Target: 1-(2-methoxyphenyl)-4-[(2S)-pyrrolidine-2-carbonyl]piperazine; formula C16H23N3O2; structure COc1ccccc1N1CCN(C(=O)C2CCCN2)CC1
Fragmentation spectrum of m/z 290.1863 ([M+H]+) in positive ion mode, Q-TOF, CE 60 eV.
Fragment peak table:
193.1335|35(C11H17N2O+)  150.0919|231(C9H12NO+)  136.0764|58(C8H10NO+)
135.0685|53(C8H9NO+)  134.0606|63(C8H8NO+)  120.0455|1000(C7H6NO+)
118.0659|148(C8H8N+)  117.0581|57(C8H7N+)  94.0665|41(C6H8N+)
91.0554|90(C7H7+)  77.0400|43(C6H5+)  70.0668|533(C4H8N+)
